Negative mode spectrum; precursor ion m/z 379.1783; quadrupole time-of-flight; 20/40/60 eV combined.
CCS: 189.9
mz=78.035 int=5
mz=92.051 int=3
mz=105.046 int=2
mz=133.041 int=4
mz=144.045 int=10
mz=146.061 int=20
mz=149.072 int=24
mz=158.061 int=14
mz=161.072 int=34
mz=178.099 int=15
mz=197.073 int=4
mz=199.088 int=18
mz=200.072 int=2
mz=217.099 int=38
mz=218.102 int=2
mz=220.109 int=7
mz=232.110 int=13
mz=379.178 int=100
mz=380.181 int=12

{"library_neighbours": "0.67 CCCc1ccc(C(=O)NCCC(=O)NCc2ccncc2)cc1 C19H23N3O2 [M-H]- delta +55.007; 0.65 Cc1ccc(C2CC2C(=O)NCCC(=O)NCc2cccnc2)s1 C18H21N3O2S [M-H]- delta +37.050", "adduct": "[M-H]-", "formula": "C21H24N4O3", "fragments": "232.110 C12H14N3O2-, 217.099 C12H13N2O2-, 199.088 C12H11N2O-, 178.099 C9H12N3O-, 161.072 C9H9N2O-, 158.061 C10H8NO-, 149.072 C8H9N2O-, 146.061 C9H8NO-", "smiles": "O=C(CCC1Cc2ccccc2NC1=O)NCCC(=O)NCc1ccncc1"}
